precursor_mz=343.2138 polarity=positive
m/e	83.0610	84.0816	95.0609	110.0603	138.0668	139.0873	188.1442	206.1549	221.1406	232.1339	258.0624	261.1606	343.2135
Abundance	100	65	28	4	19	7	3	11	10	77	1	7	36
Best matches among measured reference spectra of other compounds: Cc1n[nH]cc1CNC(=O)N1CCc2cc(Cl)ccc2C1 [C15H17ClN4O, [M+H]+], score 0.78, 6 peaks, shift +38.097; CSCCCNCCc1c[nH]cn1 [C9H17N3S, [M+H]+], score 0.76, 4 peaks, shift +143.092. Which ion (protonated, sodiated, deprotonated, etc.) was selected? [M+H]+. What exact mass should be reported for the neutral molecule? 342.2056. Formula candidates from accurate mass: C11H28ClFN8O (+1.9 ppm), C9H27FN10OS (-2.6 ppm), C19H26N4O2 (+2.8 ppm), C12H31FN6S2 (+8.6 ppm); 33 CHNOPSFCl formulas within 10 ppm. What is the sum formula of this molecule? C19H26N4O2. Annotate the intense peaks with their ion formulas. 232.1339 C14H18NO2+; 221.1406 C11H17N4O+; 206.1549 C13H20NO+; 139.0873 C7H11N2O+; 138.0668 C6H8N3O+; 95.0609 C5H7N2+; 84.0816 C5H10N+; 83.0610 C4H7N2+. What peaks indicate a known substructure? 84.0816 = tetrahydropyridinium (piperidine type). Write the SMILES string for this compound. Cc1cccc(C)c1OC1CCN(C(=O)NCc2cnn(C)c2)CC1. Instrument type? Bruker timsTOF Pro 2. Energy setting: 20 eV. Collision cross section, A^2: 179.3.
